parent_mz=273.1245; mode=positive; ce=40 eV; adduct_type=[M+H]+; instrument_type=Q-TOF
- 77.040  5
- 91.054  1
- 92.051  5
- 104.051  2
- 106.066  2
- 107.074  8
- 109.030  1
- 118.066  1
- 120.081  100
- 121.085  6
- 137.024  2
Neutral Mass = 272.1161
Precursor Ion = C15H17N2O3+
Fragments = 120.081 C8H10N+; 107.074 C7H9N+; 92.051 C6H6N+; 77.040 C6H5+
Diagnostic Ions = 77.040 = phenyl
Formula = C15H16N2O3
Rdbe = 9
Groups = amide; phenol; benzene ring; pyridine
Smiles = Cc1ccc(CCNC(=O)c2cc(O)cc(O)c2)cn1
Name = 3,5-dihydroxy-N-[2-(6-methylpyridin-3-yl)ethyl]benzamide
